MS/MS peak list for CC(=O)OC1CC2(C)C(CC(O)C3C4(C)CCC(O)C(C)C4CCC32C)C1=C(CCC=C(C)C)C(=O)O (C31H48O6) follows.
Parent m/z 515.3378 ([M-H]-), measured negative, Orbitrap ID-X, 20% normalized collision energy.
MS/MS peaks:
Intense: 515.336,471.346,455.315,393.315,221.154,59.014 | Moderate: 473.325,425.303,411.326,189.164,109.066 | Faint: 313.216
